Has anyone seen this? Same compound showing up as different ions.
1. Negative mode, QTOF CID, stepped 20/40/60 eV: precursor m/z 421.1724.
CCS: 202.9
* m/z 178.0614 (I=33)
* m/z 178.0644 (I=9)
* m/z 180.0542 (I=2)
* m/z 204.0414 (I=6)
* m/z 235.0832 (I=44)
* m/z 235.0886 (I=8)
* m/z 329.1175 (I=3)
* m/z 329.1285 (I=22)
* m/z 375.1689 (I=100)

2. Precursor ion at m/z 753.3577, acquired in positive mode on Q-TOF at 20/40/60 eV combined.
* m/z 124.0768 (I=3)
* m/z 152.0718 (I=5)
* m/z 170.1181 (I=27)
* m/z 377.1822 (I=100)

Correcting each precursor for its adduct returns 376.1742 from 421.1724 as [M+HCOO]-, 376.1752 from 753.3577 as [2M+H]+.
formula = C18H24N4O5
fragments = from the [2M+H]+ precursor, 377.1822 C18H25N4O5+, 170.1181 C9H16NO2+, 152.0718 C8H10NO2+
name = ethyl 1-{[(3,5-dicarbamoylphenyl)carbamoyl]methyl}piperidine-3-carboxylate
smiles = O=C(OCC)C1CCCN(CC(=O)Nc2cc(C(N)=O)cc(C(N)=O)c2)C1
